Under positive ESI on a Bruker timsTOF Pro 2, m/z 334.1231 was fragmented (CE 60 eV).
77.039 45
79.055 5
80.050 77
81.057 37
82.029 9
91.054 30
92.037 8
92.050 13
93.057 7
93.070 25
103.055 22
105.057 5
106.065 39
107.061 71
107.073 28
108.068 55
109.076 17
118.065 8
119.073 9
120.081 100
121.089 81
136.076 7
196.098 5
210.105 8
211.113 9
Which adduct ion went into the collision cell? [M+H]+
Which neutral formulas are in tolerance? C16H17ClFN5 (+0.5 ppm), C11H14F3N7O2 (-0.9 ppm), C10H18F3N3O6 (+3.2 ppm), C16H19N3O3S (+3.3 ppm), C16H19F4NS (-4.8 ppm); 67 CHNOPSFCl formulas within 10 ppm
Which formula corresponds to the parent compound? C16H19N3O3S
Write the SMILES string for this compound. CC(=O)Nc1cc(C)c(S(=O)(=O)Nc2ccc(C)cn2)c(C)c1
